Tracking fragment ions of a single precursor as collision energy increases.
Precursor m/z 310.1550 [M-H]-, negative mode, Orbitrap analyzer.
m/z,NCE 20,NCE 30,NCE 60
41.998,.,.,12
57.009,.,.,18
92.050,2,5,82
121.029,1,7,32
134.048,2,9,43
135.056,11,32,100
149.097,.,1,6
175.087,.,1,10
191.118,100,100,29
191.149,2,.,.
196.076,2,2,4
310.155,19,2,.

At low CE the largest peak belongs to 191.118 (C11H15N2O-); by high CE, 135.056 (C7H7N2O-) is largest.
Formula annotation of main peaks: 191.118 C11H15N2O-, 135.056 C7H7N2O-, 134.048 C7H6N2O-, 92.050 C6H6N-, 57.009 CHN2O-, 41.998 CNO-
Which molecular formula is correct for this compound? C18H21N3O2
Putative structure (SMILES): CC(C)(C)N(NC(=O)Nc1ccccc1)C(=O)c1ccccc1
What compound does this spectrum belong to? 2-benzoyl-2-tert-butyl-N-phenylhydrazinecarboxamide
